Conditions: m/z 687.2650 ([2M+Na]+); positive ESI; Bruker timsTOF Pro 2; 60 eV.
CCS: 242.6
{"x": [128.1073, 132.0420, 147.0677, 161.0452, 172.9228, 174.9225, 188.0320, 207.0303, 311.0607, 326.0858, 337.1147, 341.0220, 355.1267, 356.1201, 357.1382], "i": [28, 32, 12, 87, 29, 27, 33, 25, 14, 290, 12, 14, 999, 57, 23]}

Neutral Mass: 332.1372
Precursor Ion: C34H40N4NaO10+
Fragments: 355.1267 C17H20N2NaO5+, 188.0320 C8H7NNaO3+, 132.0420 C6H7NNaO+
Formula: C17H20N2O5
Rdbe: 9
Groups: amide; methoxy; benzene ring; furan
Smiles: CCOc1ccc(OC)cc1NC(=O)C(C)NC(=O)c1ccoc1
